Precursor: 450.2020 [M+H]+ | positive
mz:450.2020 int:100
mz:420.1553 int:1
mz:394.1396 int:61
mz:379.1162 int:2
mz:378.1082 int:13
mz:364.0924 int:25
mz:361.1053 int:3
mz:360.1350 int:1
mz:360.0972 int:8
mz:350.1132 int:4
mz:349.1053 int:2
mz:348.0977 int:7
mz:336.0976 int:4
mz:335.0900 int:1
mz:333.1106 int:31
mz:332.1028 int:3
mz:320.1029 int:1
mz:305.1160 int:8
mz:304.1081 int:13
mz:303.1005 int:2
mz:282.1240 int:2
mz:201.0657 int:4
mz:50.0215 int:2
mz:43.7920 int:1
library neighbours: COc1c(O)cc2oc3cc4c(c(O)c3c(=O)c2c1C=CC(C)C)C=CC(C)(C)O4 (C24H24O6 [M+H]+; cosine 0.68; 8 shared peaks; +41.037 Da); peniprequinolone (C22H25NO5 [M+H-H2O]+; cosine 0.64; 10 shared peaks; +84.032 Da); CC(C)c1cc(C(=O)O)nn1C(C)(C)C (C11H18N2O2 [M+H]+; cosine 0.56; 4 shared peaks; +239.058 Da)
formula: C25H27N3O5
fragments: 394.1396 C21H20N3O5+; 378.1082 C20H16N3O5+; 360.0972 C20H14N3O4+; 350.1132 C19H16N3O4+; 348.0977 C19H14N3O4+
rdbe: 14
smiles: CCCCn1c(-c2cc(OC)c(OC)c(OC)c2)nc2c(c(=O)c3ccccc3n2C)c1=O
instrument: Orbitrap ID-X, MSn scans merged into one pseudo-MS2
collision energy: merged NCE 20/40/45/60
